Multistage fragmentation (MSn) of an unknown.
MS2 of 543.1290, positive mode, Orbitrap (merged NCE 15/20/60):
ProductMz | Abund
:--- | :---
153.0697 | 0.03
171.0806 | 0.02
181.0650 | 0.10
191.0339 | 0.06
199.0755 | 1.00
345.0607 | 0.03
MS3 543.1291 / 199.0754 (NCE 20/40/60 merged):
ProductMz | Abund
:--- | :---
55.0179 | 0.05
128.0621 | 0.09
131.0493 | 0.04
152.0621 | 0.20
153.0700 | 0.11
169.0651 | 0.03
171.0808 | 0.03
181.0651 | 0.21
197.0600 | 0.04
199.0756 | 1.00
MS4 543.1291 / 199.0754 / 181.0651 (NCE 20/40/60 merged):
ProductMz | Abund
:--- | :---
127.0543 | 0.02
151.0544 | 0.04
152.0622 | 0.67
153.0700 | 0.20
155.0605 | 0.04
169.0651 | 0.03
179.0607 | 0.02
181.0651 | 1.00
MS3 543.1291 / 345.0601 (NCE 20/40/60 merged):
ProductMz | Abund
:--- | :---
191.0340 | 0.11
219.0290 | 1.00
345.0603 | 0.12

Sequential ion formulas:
C30H23O10+, minus C17H12O8 gives C13H11O2+, minus H2O gives C13H9O+
C30H23O10+, minus C13H10O2 gives C17H13O8+
{"adduct": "[M+H]+", "formula": "C30H22O10", "class": "Linear 1,3-diarylpropanoids / Chalcones and dihydrochalcones", "smiles": "O=C(c1c(O)cc(O)cc1O)C(c1coc2cc(O)cc(O)c2c1=O)C(c1ccc(O)cc1)c1ccc(O)cc1", "name": "Chamaechromone"}
